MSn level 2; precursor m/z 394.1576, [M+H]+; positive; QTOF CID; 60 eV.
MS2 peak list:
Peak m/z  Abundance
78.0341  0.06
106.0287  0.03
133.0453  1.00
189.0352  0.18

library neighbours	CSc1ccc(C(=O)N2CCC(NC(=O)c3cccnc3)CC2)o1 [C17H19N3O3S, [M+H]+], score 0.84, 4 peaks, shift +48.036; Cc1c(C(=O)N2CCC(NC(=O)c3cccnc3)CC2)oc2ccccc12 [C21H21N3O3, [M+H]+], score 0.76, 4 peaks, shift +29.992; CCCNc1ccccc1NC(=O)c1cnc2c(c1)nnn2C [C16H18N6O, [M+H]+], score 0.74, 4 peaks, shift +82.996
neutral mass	393.1489
formula	C22H20FN3O3
smiles	O=C(NC1CCN(C(=O)c2ccc(-c3ccc(F)cc3)o2)CC1)c1cccnc1
